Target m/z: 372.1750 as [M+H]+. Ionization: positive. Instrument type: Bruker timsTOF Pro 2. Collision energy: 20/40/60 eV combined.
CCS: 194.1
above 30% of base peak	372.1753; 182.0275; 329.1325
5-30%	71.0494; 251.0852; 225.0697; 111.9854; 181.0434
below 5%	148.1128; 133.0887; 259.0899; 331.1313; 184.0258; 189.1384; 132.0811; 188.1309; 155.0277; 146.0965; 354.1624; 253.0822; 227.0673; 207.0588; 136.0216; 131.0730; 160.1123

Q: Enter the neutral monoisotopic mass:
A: 371.1667
Q: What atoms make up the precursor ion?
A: C20H26N3O2S+
Q: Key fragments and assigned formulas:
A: 329.1325 C18H21N2O2S+; 182.0275 C8H8NO2S+; 181.0434 C8H9N2OS+; 148.1128 C10H14N+; 133.0887 C9H11N+; 111.9854 C4H2NOS+; 71.0494 C4H7O+
Q: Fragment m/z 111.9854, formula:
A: C4H2NOS+
Q: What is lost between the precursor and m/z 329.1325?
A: C2H5N
Q: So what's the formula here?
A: C20H25N3O2S
Q: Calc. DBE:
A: 10
Q: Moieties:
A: amide; aniline nitrogen; benzene ring; piperazine; thiazole
Q: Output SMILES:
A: Cc1cccc(N2CCN(C(=O)c3csc(C4CCCO4)n3)CC2)c1C
Q: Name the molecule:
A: 1-(2,3-dimethylphenyl)-4-[2-(oxolan-2-yl)-1,3-thiazole-4-carbonyl]piperazine
